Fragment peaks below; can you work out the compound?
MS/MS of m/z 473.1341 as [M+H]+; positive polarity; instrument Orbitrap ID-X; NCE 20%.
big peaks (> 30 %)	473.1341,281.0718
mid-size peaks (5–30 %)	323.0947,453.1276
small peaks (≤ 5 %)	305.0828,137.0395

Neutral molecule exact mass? 472.1271
Proposed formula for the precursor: C22H17F4N6O2+
Which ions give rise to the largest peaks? 453.1276 C22H16F3N6O2+; 281.0718 C16H10FN2O2+
What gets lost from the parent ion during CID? FH (hydrogen fluoride) to 453.1276
Which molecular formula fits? C22H16F4N6O2
What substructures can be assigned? amide; benzene ring; trifluoromethyl; aryl fluoride
Which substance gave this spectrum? Fluzoparib
Structure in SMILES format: O=C(c1cc(Cc2n[nH]c(=O)c3ccccc23)ccc1F)N1CCn2nc(C(F)(F)F)nc2C1
